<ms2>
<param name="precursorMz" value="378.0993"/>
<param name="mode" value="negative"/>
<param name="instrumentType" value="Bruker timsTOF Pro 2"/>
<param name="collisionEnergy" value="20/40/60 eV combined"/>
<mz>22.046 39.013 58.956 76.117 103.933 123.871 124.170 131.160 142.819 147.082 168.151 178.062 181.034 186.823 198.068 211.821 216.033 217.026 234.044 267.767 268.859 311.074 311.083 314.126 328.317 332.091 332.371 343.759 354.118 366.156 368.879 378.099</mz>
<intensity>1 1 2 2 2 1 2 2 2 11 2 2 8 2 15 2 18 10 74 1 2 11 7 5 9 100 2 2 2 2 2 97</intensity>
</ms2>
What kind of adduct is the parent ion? [M+HCOO]-. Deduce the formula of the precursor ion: C16H17ClN5O4-. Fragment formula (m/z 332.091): C15H15ClN5O2-. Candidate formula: C15H16ClN5O2. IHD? 10. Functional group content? alcohol, nitrile, pyridine, pyrrolidine, pyrazole, aryl chloride. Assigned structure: Cc1nc(N2CC(O)C(Oc3cnn(C)c3)C2)c(Cl)cc1C#N.
